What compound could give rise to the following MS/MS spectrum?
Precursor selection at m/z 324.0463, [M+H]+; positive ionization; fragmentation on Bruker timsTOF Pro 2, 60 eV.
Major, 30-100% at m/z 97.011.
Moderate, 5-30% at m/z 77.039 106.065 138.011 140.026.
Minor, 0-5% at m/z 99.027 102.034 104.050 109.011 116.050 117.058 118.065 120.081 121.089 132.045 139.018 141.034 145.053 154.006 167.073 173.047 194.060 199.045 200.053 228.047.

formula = C15H14ClNO3S
smiles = COC(=O)c1ccc(Cl)c(NC(=O)Cc2ccsc2)c1C
name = methyl 4-chloro-2-methyl-3-[2-(thiophen-3-yl)acetamido]benzoate
